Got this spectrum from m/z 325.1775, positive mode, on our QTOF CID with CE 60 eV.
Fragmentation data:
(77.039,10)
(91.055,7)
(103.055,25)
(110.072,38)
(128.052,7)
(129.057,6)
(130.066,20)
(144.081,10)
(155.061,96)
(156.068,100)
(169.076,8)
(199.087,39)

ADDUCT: [M+H]+
FORMULA: C17H20N6O
SMILES: Cc1ccc(-n2nc(C(=O)NC(C)c3ncn(C)n3)cc2C)cc1
